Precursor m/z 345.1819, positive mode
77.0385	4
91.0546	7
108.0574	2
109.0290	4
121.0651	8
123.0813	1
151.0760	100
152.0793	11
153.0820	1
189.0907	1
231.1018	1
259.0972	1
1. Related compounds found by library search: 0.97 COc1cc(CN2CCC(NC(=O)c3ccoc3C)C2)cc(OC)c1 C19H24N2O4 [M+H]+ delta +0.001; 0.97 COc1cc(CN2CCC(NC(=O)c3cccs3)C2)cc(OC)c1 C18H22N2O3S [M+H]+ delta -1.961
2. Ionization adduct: [M+H]+
3. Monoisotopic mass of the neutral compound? 344.1736
4. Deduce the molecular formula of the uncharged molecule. C19H24N2O4
5. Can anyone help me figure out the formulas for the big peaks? 151.0760 C9H11O2+; 121.0651 C8H9O+; 109.0290 C6H5O2+; 91.0546 C7H7+; 77.0385 C6H5+
6. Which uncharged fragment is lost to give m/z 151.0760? C10H14N2O2
7. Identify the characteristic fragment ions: 91.0546 = benzyl/tropylium; 77.0385 = phenyl
8. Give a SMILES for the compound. COc1cc(CN2CCC(NC(=O)c3coc(C)c3)C2)cc(OC)c1
9. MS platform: Bruker timsTOF Pro 2
10. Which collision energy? 40 eV
11. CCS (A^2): 187.1
